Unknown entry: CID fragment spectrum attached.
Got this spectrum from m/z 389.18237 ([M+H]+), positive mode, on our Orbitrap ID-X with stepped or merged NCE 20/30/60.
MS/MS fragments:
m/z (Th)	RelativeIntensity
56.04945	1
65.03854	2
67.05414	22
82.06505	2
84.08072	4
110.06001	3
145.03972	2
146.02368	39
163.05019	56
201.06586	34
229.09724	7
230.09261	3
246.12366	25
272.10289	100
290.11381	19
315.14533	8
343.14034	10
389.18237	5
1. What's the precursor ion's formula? C19H25N4O5+
2. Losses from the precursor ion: C2H6O (ethanol) to 343.14034
3. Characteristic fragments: 84.08072 = tetrahydropyridinium (piperidine type)
4. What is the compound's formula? C19H24N4O5
5. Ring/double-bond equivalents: 10
6. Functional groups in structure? ester, urea, benzene ring, piperidine, pyrimidine
7. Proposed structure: CCOC(=O)C(C)NC(=O)N1CCC(n2c(=O)[nH]c3ccccc3c2=O)CC1
